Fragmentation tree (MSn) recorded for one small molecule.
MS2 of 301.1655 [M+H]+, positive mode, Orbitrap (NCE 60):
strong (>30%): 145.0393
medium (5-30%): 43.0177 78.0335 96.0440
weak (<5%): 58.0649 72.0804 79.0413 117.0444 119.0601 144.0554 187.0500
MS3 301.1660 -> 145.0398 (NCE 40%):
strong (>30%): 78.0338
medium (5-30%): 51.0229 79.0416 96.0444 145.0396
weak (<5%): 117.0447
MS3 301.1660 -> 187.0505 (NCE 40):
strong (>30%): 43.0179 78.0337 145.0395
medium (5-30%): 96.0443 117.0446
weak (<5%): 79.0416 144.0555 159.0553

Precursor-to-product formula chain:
C16H21N4O2+ -(C8H16N2O)-> C8H5N2O+
C16H21N4O2+ -(C6H14N2)-> C10H7N2O2+
Which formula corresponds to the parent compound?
C16H20N4O2
Assigned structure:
C1CN(C)CCN(C(=O)c2c(-c3cccnc3)noc2C)C1
